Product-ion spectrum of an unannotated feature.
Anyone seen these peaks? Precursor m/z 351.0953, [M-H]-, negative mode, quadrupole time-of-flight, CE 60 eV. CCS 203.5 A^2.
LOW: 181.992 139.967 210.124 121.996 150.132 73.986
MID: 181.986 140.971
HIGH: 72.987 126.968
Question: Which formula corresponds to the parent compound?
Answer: C15H20N4O2S2
Question: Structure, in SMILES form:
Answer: CCOC1CC(CCNC(=O)Nc2nnc(-c3ccsc3)s2)C1
